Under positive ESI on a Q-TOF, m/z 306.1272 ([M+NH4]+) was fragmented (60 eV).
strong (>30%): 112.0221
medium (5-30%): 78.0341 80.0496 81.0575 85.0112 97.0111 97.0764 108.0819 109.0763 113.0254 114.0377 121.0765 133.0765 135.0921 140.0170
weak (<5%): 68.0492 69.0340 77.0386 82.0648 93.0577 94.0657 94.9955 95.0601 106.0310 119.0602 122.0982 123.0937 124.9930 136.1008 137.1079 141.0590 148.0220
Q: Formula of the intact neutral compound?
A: C15H16N2O2S
Q: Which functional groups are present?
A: amide; phenol; thioether; benzene ring; pyridine
Q: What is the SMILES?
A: c1(SCCC(=O)Nc2ccc(O)cc2C)ccccn1
Q: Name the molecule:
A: N-(4-hydroxy-2-methylphenyl)-3-(pyridin-2-ylsulfanyl)propanamide
